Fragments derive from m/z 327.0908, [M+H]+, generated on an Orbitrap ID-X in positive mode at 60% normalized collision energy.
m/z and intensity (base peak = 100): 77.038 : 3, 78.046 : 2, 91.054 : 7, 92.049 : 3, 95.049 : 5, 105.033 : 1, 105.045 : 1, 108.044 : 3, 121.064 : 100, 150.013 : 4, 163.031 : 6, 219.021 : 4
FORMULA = C16H14N4O2S
GROUPS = methoxy, benzene ring, furan
SMILES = COc1ccc(Cc2nn3c(-c4ccoc4C)nnc3s2)cc1
